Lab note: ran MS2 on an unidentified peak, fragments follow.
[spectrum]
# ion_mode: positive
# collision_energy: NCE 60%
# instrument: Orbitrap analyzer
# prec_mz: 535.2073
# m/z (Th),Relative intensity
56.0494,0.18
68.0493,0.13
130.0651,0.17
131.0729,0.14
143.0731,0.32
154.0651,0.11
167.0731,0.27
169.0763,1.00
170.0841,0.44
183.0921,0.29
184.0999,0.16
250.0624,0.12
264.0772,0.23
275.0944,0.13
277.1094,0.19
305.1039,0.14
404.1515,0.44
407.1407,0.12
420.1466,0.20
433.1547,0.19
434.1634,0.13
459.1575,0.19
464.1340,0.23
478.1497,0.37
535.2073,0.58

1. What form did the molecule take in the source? [M+H]+
2. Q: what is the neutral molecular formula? C28H25F3N6O2
3. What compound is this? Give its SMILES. c1nc2ccc(-c3ccc(OC)nc3)cc2c2c1n(C)c(=O)n2-c1ccc(N2CCNCC2)c(C(F)(F)F)c1
